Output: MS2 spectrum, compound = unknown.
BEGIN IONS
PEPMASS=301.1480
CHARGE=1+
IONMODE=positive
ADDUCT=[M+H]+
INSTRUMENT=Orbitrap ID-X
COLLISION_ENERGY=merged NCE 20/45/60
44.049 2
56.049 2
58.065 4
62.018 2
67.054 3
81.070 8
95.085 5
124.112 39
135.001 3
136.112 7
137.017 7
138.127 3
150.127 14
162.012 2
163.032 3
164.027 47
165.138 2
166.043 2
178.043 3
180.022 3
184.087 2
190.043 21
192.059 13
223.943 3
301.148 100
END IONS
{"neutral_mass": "300.1409", "precursor_ion": "C16H21N4S+", "fragments": "192.059 C9H10N3S+, 190.043 C9H8N3S+, 164.027 C7H6N3S+, 150.127 C10H16N+, 124.112 C8H14N+", "formula": "C16H20N4S", "rdbe": "9", "groups": "tertiary amine, aniline nitrogen, pyridine, pyrrolidine, thiazole", "smiles": "c1cc2sc(N3CC(N4CC5CCCC5C4)C3)nc2cn1"}
